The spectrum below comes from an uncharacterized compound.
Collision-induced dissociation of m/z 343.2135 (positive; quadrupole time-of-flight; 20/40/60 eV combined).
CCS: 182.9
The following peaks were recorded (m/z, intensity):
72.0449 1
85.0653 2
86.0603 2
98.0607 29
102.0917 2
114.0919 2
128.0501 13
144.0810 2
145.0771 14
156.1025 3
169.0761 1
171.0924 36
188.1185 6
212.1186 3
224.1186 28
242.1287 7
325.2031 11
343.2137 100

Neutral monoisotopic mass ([M+H]+): 343.2135 - 1.0073 = 342.2062 Da
35 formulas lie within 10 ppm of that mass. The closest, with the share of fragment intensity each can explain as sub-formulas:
C10H28FN8O2P +1.6 ppm, 95%
C19H26N4O2 +1.9 ppm, 100%
C9H24F2N10O2 +3.1 ppm, 79%
Fragment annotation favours C19H26N4O2, with a +1.9 ppm error and RDBE of 9.
Breaking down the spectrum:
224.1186 C14H14N3+, loss of C5H13NO2
171.0924 C11H11N2+, loss of C8H16N2O2
145.0771 C9H9N2+, loss of C10H18N2O2
128.0501 C9H6N+, loss of C10H21N3O2
98.0607 C5H8NO+, loss of C14H19N3O
Possible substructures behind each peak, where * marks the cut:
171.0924 *CCNc1ccc2ccccc2n1
145.0771 *Nc1ccc2ccccc2n1
128.0501 *c1ccc2ccccc2n1
98.0607 *NC(=O)C(C)(C)C
Structure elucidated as CC(C)(C)C(=O)NCCC(=O)NCCNc1ccc2ccccc2n1; its formula is C19H26N4O2.
